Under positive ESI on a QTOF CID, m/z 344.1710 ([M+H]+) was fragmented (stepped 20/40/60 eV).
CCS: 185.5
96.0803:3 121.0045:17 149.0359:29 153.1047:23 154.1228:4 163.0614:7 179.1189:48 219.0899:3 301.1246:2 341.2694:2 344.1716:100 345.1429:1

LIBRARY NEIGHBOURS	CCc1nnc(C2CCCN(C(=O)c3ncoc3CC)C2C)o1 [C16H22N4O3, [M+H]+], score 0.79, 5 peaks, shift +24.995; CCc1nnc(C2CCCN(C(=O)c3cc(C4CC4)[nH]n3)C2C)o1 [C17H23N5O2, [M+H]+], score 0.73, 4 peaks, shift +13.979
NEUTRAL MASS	343.1644
FORMULA	C17H21N5O3
FRAGMENTS	154.1228 C9H16NO+; 96.0803 C6H10N+
SMILES	COCCN1C(=O)NC2CN(c3cc(=O)n4ccccc4n3)CCC21
NAME	(3aR,7aS)-1-(2-methoxyethyl)-5-{4-oxo-4H-pyrido[1,2-a]pyrimidin-2-yl}-octahydro-1H-imidazo[4,5-c]pyridin-2-one
